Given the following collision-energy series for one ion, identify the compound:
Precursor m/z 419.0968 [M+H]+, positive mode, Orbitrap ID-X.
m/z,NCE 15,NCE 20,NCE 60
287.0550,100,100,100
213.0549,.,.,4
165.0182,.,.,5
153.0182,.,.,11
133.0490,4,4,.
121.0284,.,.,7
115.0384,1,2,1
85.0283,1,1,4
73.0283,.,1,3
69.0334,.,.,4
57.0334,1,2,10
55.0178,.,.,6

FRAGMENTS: 287.0550 C15H11O6+, 153.0182 C7H5O4+
FORMULA: C20H18O10
CLASS: Phenylpropanoids and polyketides > Flavonoids > Flavonoid glycosides
NP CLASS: Shikimates and Phenylpropanoids > Flavonoids
SMILES: O=c1c(OC2OC(CO)C(O)C2O)c(-c2ccc(O)cc2)oc2cc(O)cc(O)c12
NAME: Juglanin
REPORTED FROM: Rosa gallica, Polygonum aviculare, Phlebodium decumanum, Rosa rugosa and 23 more
